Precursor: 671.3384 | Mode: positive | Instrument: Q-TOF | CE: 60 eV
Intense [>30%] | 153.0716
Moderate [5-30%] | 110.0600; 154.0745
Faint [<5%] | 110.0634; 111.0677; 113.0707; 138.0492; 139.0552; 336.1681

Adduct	[2M+H]+
Formula	C17H22FN3O3
Smiles	COc1ccc(C(C)NC(=O)N(C)Cc2c(C)noc2C)cc1F
